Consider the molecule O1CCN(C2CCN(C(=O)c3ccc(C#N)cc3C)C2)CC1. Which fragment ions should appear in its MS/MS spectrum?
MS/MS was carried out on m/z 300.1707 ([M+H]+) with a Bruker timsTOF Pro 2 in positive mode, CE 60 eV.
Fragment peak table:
{"mzs": [89.0393, 116.0502, 144.0459],
 "intensities": [59, 100, 19],
 "annotation": ["C7H5+", "C8H6N+", "C9H6NO+"]}
CCS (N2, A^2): 172.7
